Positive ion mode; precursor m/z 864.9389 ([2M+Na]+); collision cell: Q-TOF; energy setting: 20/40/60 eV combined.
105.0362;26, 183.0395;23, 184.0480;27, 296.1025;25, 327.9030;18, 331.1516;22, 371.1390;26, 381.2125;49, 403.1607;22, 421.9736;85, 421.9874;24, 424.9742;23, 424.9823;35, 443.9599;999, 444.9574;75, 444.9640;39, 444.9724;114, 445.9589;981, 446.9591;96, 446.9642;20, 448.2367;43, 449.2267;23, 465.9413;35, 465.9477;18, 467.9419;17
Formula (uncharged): C16H12BrN3O4S. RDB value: 12. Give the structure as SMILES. c1cccc(-c2nnc(NS(=O)(=O)c3cc(Br)cc4c3OCC4)o2)c1. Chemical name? 5-bromo-N-(5-phenyl-1,3,4-oxadiazol-2-yl)-2,3-dihydro-1-benzofuran-7-sulfonamide.
